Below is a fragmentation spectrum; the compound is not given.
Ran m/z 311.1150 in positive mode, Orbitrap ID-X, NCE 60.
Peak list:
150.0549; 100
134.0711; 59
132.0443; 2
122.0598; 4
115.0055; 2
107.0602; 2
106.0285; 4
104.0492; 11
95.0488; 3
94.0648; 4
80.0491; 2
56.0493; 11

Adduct [M+H]+ -> M = 311.1150 - 1.0073 = 310.1077 Da
22 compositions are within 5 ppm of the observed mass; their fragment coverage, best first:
C13H15FN4O4 0.0 ppm, 100%
C9H14N10OS +1.4 ppm, 100%
C16H14N4O3 +3.7 ppm, 100%
C14H19N2O4P -1.7 ppm, 71%
C15H19ClN2O3 -2.2 ppm, 71%
Result: C16H14N4O3 (+3.7 ppm, RDBE 12). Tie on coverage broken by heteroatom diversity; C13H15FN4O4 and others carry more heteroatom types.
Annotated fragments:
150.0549 C8H8NO2+, loss of C8H7N3O
134.0711 C7H8N3+, loss of C9H7NO3
122.0598 C7H8NO+, loss of C9H7N3O2
106.0285 C6H4NO+, loss of C10H11N3O2
104.0492 C7H6N+, loss of C9H9N3O3
95.0488 C6H7O+, loss of C10H8N4O2
94.0648 C6H8N+, loss of C10H7N3O3
Structural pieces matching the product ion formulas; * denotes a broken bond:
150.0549 *Nc1ccc2c(c1)OCCO2
134.0711 *c1ccc2nc(C)cn2n1
Confirmed: Cc1cn2nc(C(=O)Nc3ccc4c(c3)OCCO4)ccc2n1 (C16H14N4O3).
